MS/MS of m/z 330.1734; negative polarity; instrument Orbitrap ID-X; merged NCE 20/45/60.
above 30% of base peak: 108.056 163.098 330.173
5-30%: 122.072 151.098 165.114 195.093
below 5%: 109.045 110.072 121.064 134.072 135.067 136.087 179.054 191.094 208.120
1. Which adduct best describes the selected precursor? [M-H]-
2. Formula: C17H22FN5O
3. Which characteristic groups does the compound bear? amide, tertiary amine, benzene ring, pyrrolidine, aryl fluoride
4. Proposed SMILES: Cc1nc(C2CCN(CC(=O)NCc3ccc(C)c(F)c3)C2)n[nH]1
